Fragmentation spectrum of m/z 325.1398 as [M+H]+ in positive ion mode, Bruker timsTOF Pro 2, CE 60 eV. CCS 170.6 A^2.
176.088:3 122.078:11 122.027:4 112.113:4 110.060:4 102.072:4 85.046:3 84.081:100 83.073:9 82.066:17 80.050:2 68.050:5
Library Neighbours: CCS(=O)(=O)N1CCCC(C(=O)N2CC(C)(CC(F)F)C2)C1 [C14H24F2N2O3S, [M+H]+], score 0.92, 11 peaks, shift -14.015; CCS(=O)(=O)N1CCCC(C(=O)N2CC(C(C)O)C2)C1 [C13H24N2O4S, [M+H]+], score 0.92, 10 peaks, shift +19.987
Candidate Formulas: C13H20ClF3N4 (-1.0 ppm), C13H22F2N2O3S (+1.9 ppm), C18H25ClOS (+3.3 ppm), C17H25O2PS (+3.8 ppm), C9H21N6O5P (+4.4 ppm); 49 CHNOPSFCl formulas within 10 ppm
Formula: C13H22F2N2O3S
Fragments: 122.078 C5H10F2N+, 122.027 C3H8NO2S+, 112.113 C7H14N+, 110.060 C6H8NO+, 84.081 C5H10N+, 83.073 C5H9N+, 82.066 C5H8N+, 68.050 C4H6N+
Smiles: CCS(=O)(=O)N1CCCC(C(=O)N2CC(CC(F)F)C2)C1
